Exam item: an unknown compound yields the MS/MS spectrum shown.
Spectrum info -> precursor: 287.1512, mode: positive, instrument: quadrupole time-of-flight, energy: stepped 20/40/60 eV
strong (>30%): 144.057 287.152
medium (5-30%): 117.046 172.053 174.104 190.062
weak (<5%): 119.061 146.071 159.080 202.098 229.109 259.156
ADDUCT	[M+H]+
NEUTRAL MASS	286.1430
PRECURSOR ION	C15H19N4O2+
FRAGMENTS	144.057 C8H6N3+, 117.046 C7H5N2+
FORMULA	C15H18N4O2
RDBE	9
SMILES	CC1CN(C(=O)c2ccnc(-c3ncc[nH]3)c2)CCCO1
NAME	4-[2-(1H-imidazol-2-yl)pyridine-4-carbonyl]-2-methyl-1,4-oxazepane
